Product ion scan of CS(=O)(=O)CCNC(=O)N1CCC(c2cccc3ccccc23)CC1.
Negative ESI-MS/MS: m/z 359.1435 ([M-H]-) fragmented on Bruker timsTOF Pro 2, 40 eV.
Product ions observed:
         No.         mass       I(rel)          Ion
           1       63.963            3         O2S-
           2       77.978            8      CH2O2S-
           3       78.985            9      CH3O2S-
           4       93.002          100     C2H5O2S-
